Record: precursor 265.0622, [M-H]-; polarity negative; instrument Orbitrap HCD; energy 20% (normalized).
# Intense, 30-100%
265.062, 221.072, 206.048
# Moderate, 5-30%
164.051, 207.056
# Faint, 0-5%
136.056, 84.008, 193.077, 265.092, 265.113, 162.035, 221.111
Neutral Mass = 266.0703
Precursor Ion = C12H10FN2O4-
Fragments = 221.072 C11H10FN2O2-, 207.056 C10H8FN2O2-, 206.048 C10H7FN2O2-
Neutral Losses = CO2 (carbon dioxide) to 221.072
Formula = C12H11FN2O4
Rdbe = 8
Groups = carboxylic acid, imide, urea, benzene ring, aryl fluoride
Smiles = CC1(c2ccc(F)cc2)NC(=O)N(CC(=O)O)C1=O
